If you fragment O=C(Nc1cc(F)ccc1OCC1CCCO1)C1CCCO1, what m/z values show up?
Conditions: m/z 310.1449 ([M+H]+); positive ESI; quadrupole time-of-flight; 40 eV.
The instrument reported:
**Dominant [>30%]** 71.0499	85.0655	194.0986
**Intermediate [5-30%]** 67.0554	124.0561	126.0358	128.0509	138.0355	140.0512	152.0509	180.0836	212.1092
